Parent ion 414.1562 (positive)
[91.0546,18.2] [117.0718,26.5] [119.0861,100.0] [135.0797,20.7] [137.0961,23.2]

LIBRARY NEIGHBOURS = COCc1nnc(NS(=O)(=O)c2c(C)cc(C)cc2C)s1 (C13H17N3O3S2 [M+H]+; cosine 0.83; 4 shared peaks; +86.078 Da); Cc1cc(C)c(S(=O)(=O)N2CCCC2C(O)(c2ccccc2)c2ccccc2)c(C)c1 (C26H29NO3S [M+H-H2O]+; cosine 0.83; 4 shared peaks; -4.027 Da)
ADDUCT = [M+K]+
FORMULA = C23H25N3O2
PRECURSOR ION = C23H25KN3O2+
FRAGMENTS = 137.0961 C9H13O+; 135.0797 C9H11O+; 119.0861 C9H11+; 117.0718 C9H9+; 91.0546 C7H7+
DIAGNOSTIC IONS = 91.0546 = benzyl/tropylium
SMILES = Cc1c(C2CC2)nn(-c2ccccc2)c1NC(=O)C(C)c1ccc(OC)cc1
NAME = N-(3-cyclopropyl-4-methyl-1-phenyl-1H-pyrazol-5-yl)-2-(4-methoxyphenyl)propanamide
INSTRUMENT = Bruker timsTOF Pro 2
COLLISION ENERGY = 40 eV
CCS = 201.0
